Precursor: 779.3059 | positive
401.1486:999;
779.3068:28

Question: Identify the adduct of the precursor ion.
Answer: [2M+Na]+
Question: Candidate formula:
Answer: C22H22N2O4
Question: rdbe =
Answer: 13
Question: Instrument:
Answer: Bruker timsTOF Pro 2
Question: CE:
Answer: 20 eV
Question: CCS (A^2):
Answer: 280.1
